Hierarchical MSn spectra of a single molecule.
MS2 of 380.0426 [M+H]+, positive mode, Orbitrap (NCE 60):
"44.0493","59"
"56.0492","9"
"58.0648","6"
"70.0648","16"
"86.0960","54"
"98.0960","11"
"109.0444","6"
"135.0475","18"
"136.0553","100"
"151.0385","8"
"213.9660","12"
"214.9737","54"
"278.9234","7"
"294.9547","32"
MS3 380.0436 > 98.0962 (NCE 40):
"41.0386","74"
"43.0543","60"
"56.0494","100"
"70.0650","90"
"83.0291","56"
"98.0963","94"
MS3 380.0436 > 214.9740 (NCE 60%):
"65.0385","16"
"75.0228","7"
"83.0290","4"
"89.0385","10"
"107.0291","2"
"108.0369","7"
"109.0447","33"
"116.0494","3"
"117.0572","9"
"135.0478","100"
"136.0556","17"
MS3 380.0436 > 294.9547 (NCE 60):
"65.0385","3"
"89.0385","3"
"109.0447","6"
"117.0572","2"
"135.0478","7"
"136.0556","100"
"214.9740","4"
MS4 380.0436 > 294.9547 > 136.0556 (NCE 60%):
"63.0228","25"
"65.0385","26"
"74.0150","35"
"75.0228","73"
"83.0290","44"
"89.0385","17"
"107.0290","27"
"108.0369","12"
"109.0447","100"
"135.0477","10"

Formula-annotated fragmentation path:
C13H20BrFN3O2S+ -(C7H8BrFN2O2S)-> C6H12N+
C13H20BrFN3O2S+ -(C5H11N)-> C8H9BrFN2O2S+
{"formula": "C13H19BrFN3O2S", "smiles": "CCCN1CCN(c2c(F)cc(S(N)(=O)=O)cc2Br)CC1"}
